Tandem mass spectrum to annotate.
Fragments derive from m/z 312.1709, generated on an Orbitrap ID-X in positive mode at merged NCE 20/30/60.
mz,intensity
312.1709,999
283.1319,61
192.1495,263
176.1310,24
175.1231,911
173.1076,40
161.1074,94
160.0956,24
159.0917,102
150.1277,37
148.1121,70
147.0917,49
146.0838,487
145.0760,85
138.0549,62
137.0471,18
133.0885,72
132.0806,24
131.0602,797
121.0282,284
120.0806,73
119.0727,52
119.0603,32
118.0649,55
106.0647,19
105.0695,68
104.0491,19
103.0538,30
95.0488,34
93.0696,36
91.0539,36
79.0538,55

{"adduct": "[M+H]+", "formula": "C18H21N3O2", "smiles": "CCN(CC)c1ccc(C=NNC(=O)c2ccc(O)cc2)cc1"}
